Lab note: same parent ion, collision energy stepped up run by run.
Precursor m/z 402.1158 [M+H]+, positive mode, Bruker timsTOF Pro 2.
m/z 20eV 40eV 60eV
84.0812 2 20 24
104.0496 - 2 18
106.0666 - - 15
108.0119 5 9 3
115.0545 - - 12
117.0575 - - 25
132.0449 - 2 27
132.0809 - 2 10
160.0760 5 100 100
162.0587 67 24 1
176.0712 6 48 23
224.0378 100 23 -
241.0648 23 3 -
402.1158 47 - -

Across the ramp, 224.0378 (C10H10NO3S+) is the base peak at the low end and 160.0760 (C10H10NO+) at the high end.
{"formula": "C16H23N3O5S2", "smiles": "CS(=O)(=O)N1CCC(NS(=O)(=O)c2ccc(N3CCCC3=O)cc2)CC1"}
